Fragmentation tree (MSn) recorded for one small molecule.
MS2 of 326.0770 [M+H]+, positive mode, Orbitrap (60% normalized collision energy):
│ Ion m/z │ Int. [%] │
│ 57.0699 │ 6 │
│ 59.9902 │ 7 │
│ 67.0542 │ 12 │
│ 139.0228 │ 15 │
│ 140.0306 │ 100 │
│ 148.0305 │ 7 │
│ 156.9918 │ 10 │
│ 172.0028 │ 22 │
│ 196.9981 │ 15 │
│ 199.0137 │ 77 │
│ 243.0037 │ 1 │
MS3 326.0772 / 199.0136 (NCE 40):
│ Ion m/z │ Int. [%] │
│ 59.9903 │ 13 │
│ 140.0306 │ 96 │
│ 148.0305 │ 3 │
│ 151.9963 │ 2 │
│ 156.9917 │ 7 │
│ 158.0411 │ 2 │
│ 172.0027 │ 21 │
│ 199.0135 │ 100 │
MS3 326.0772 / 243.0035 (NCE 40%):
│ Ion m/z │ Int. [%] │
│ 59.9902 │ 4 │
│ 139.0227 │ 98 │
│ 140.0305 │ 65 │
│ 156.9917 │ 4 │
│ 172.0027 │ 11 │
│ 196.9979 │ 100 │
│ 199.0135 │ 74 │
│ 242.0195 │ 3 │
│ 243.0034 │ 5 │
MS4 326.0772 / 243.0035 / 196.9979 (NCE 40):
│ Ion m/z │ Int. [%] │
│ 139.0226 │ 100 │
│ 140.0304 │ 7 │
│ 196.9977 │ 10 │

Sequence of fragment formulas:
C14H14F2N3O2S+, minus C6H9NO2 gives C8H5F2N2S+
Write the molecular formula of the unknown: C14H13F2N3O2S. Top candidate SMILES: O=C(NCC1CCCO1)c1nnc(-c2c(F)cccc2F)s1.
